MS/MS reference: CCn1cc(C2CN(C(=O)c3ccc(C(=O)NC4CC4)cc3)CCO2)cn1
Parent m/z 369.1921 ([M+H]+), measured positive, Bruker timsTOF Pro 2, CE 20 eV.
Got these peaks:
**high [>30%]** 312.135 [C17H18N3O3+]; 369.193 [C20H25N4O3+]
**mid [5-30%]** 97.077 [C5H9N2+]; 188.071 [C11H10NO2+]; 273.125 [C15H17N2O3+]; 330.146
**low [<5%]** 225.103 [C14H13N2O+]; 232.097 [C13H14NO3+]; 298.155 [C17H20N3O2+]
CCS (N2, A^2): 184.7
